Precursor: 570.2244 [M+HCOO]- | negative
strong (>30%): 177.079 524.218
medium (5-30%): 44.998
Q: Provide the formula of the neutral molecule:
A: C31H31N3O5
Q: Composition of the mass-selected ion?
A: C32H32N3O7-
Q: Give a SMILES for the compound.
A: N1c2ccccc2C(=O)N(Cc2ccco2)C1c1ccc(OC)c(COc2c(C)cc(NC(C)=O)cc2C)c1
Q: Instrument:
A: Orbitrap ID-X
Q: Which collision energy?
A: 20% (normalized)
